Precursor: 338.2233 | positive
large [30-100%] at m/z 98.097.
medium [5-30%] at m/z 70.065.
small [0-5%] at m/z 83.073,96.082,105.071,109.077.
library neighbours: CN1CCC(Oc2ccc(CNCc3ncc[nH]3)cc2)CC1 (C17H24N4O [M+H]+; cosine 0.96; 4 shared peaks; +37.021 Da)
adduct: [M+H]+
neutral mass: 337.2154
formula: C21H27N3O
fragments: 98.097 C6H12N+; 96.082 C6H10N+; 70.065 C4H8N+
smiles: Cc1ccc(CC(=O)Nc2ccccc2NC2CCN(C)CC2)cc1
instrument: Bruker timsTOF Pro 2
collision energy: 40 eV
ccs: 178.0
